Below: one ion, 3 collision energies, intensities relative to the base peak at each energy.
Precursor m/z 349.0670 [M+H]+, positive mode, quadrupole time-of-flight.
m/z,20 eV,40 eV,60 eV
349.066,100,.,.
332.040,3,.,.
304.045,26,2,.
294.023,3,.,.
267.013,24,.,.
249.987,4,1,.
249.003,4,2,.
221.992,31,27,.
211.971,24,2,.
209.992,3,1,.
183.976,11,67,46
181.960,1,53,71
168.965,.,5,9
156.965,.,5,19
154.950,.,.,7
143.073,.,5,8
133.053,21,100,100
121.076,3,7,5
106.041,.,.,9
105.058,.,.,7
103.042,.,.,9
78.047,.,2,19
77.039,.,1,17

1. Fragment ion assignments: 304.045 C14H15BrN3+, 267.013 C11H12BrN2O+, 221.992 C10H9BrN+, 211.971 C8H7BrNO+, 183.976 C7H7BrN+, 181.960 C7H5BrN+, 156.965 C6H6Br+, 78.047 C6H6+
2. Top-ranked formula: C15H17BrN4O
3. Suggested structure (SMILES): Cc1cnn(C2CN(C(C(N)=O)c3ccc(Br)cc3)C2)c1
